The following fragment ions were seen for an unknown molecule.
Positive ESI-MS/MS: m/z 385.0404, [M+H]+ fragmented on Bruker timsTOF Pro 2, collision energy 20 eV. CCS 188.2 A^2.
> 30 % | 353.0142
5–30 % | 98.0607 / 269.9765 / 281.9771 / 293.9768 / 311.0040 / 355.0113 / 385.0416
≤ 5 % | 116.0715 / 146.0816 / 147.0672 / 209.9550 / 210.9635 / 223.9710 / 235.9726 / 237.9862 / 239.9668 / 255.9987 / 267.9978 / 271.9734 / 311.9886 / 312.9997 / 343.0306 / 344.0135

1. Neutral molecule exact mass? 384.0321
2. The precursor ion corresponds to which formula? C15H18BrN2O5+
3. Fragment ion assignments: 353.0142 C14H14BrN2O4+, 311.0040 C12H12BrN2O3+, 293.9768 C12H9BrNO3+, 281.9771 C11H9BrNO3+, 269.9765 C10H9BrNO3+, 237.9862 C10H9BrNO+, 209.9550 C8H5BrNO+, 98.0607 C5H8NO+
4. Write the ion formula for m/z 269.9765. C10H9BrNO3+
5. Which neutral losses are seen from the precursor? CH4O (methanol) to 353.0142; C3H6O2 (C3H6O2 (methyl acetate or propionic acid)) to 311.0040
6. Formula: C15H17BrN2O5
7. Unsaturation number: 8
8. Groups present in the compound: ester; amide; methoxy; benzene ring; aryl bromide
9. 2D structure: COC(=O)c1ccc(Br)cc1NC(=O)COC1CN(C(C)=O)C1
